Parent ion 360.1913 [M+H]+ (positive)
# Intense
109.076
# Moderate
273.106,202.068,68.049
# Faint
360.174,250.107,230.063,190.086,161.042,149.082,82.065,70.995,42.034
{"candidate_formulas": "C19H25N3O4 (-1.3 ppm), C11H27ClFN7O3 (-2.1 ppm), C12H22F5N7 (-4.6 ppm); 24 CHNOPSFCl formulas within 5 ppm", "formula": "C19H25N3O4", "fragments": "250.107 C13H16NO4+, 109.076 C6H9N2+, 68.049 C4H6N+", "name": "2-{2-[(1,3-dimethyl-1H-pyrazol-4-yl)methyl]-6,7-dimethoxy-1,2,3,4-tetrahydroisoquinolin-1-yl}acetic acid", "smiles": "COc1cc2c(cc1OC)C(CC(=O)O)N(Cc1cn(C)nc1C)CC2", "instrument": "Orbitrap ID-X", "collision_energy": "stepped or merged NCE 20/30/60"}
